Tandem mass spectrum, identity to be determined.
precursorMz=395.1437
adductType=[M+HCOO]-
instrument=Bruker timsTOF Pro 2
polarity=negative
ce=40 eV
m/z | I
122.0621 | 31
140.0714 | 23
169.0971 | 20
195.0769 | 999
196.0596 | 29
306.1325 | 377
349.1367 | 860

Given [M+HCOO]-, one obtains M = 395.1437 - 44.9982 = 350.1455 Da.
Accurate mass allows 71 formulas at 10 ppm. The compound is C15H21F3N2O4 (+0.4 ppm, 5 rings plus double bonds).
Can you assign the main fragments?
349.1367 C15H20F3N2O4-, loss of formic acid from the adduct (CH2O2)
306.1325 C14H19F3NO3-, loss of C2H3NO3
195.0769 C9H11N2O3-, loss of C7H11F3O3
The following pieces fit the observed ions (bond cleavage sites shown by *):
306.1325 *C12CCOCC1CN(C(=O)C1(C(F)(F)F)CCOCC1)C2
195.0769 *C(=O)N1CC2COCCC2(C(N)=O)C1
Correct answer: NC(=O)C12CCOCC1CN(C(=O)C1(C(F)(F)F)CCOCC1)C2 with formula C15H21F3N2O4
